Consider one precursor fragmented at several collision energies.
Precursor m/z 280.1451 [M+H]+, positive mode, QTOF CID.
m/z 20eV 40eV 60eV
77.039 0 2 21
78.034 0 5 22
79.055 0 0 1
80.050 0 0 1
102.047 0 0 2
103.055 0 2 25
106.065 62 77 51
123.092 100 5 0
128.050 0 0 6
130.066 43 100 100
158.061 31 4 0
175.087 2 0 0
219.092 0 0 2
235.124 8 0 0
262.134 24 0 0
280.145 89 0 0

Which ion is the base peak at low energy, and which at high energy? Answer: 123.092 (C7H11N2+) and 130.066 (C9H8N+), respectively.
Product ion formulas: 262.134 C17H16N3+; 158.061 C10H8NO+; 130.066 C9H8N+; 123.092 C7H11N2+; 106.065 C7H8N+; 78.034 C5H4N+; 77.039 C6H5+. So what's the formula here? C17H17N3O. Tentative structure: CC(NC(=O)Cc1c[nH]c2ccccc12)c1ccccn1. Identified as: 2-(1H-indol-3-yl)-N-[1-(pyridin-2-yl)ethyl]acetamide.
